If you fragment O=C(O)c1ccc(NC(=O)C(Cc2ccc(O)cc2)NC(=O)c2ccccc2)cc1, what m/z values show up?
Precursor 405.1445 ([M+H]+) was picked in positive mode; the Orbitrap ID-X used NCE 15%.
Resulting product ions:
s [above 30% of base peak]:
240.1017 [C15H14NO2+] / 268.0964 [C16H14NO3+]
m [5-30%]:
105.0338 [C7H5O+]
